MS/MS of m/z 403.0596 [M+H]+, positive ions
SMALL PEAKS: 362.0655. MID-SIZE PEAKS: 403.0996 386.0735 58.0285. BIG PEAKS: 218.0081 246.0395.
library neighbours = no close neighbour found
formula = C16H16F2N2O4S2
class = Benzenesulfonamides
groups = amide, sulfonamide, thioether, benzene ring, aryl fluoride
smiles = C(N)(=O)COc1c(F)cc(SCCNS(=O)(=O)c2ccccc2)cc1F
name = PEPA
instrument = Orbitrap ID-X
collision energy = NCE 20%
